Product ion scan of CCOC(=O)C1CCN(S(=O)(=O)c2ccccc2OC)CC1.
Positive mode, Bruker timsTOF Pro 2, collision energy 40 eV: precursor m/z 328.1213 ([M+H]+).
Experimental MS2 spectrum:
strong (>30%): 171.0116 [C7H7O3S+] 77.0389 [C6H5+] 79.0546 [C6H7+]
medium (5-30%): 123.0445 [C7H7O2+] 82.0655 [C5H8N+] 95.0493 [C6H7O+] 200.0382 [C8H10NO3S+] 173.0083
weak (<5%): 98.0603 [C5H8NO+] 128.0713 [C6H10NO2+] 84.0810 [C5H10N+]
Collision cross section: 167.7
